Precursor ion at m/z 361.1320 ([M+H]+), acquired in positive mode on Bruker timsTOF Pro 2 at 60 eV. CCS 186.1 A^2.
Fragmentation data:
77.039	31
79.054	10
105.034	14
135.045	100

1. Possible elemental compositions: C19H21ClN2O3 (+1.8 ppm), C15H25N2O4PS (-7.1 ppm), C9H25ClN8OS2 (-9.5 ppm); 99 CHNOPSFCl formulas within 10 ppm
2. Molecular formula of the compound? C19H21ClN2O3
3. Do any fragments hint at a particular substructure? 135.045 = methylenedioxybenzyl or methoxybenzoyl, 77.039 = phenyl
4. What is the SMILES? CCN(CC(=O)NCc1ccc(Cl)cc1)Cc1ccc2c(c1)OCO2
5. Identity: 2-{[(1,3-dioxaindan-5-yl)methyl](ethyl)amino}-N-[(4-chlorophenyl)methyl]acetamide
